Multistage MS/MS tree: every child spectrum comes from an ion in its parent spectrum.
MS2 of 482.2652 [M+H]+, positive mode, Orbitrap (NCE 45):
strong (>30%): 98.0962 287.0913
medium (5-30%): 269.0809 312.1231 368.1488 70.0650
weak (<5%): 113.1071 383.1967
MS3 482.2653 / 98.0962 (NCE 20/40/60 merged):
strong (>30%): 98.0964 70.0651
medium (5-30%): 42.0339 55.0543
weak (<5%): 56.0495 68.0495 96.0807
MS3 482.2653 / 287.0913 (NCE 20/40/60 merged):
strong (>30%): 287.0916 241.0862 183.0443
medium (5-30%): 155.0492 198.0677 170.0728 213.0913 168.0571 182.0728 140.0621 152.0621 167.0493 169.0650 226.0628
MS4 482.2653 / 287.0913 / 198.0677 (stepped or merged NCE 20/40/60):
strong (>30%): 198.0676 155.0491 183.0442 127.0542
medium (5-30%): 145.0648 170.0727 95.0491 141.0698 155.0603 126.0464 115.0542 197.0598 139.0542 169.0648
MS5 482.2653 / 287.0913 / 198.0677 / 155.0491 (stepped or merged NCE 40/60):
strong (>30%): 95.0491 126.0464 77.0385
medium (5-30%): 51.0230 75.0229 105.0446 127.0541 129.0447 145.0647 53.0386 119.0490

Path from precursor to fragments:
C27H36N3O5+, minus C21H24N2O5 gives C6H12N+
1. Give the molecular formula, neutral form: C27H35N3O5
2. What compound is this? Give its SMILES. CCC(=O)N1CCOc2c(cc(-c3cc(OC)cc(OC)c3)cc2C(=O)NC2CCCN(C)C2)C1
